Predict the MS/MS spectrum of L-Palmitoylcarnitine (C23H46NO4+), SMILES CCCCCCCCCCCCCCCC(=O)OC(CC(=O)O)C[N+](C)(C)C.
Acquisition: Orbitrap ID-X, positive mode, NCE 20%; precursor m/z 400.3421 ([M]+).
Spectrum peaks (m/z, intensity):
MINOR [up to 5%]: 239.2367 | INTERMEDIATE [5 to 30%]: 60.0805,341.2682 | DOMINANT [over 30%]: 85.0280,400.3422
